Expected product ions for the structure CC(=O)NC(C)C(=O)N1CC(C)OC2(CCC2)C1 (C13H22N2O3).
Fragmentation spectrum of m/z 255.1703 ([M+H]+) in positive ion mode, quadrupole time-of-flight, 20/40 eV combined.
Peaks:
ProductMz	intensity	Ion
67.0550	2	C5H7+
70.0658	2	C4H8N+
86.0611	10	C4H8NO+
114.0912	7	C6H12NO+
124.0510	2	C7H8O2+
124.1124	7	C8H14N+
142.1230	100	C8H16NO+
172.1090	2
